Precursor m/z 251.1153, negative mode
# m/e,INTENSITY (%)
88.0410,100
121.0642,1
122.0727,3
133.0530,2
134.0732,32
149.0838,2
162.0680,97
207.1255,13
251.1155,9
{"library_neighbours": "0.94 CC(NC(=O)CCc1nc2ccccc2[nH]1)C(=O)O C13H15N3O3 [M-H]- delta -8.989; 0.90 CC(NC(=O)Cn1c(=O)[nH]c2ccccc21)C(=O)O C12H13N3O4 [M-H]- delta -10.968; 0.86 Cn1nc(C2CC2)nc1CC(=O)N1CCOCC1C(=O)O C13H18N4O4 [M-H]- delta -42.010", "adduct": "[M-H]-", "candidate_formulas": "C11H16N4O3 (+1.3 ppm), C8H17FN4O4 (-3.2 ppm), C10H21ClN2O3 (-5.9 ppm), C11H19ClF2N2 (+8.3 ppm); 11 CHNOPSFCl formulas within 10 ppm", "formula": "C11H16N4O3", "smiles": "CN(CC(=O)O)C(=O)Cc1nc(C2CC2)nn1C", "instrument": "Bruker timsTOF Pro 2", "collision_energy": "20/40/60 eV combined", "ccs": "162.6"}
